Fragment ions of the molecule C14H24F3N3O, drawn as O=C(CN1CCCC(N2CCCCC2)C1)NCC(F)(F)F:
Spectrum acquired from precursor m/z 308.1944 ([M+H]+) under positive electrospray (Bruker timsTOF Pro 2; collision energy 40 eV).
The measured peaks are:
large [above 30% of base peak]: 96.0812,223.1060. medium [5-30%]: 112.0370,169.0590. small [below 5%]: 83.0730,112.0761,124.0762,195.0750.
Ion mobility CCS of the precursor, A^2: 166.2
